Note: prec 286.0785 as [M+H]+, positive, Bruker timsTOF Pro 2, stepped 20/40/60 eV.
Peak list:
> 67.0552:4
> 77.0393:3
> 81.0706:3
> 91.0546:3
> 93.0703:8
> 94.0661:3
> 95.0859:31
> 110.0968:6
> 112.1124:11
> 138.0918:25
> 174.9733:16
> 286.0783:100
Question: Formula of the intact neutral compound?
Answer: C12H16ClN3OS
Question: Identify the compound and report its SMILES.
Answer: Cc1nsc(NC(=O)N2CC3CCC2CC3)c1Cl
Question: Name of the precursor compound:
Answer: N-(4-chloro-3-methyl-1,2-thiazol-5-yl)-2-azabicyclo[2.2.2]octane-2-carboxamide
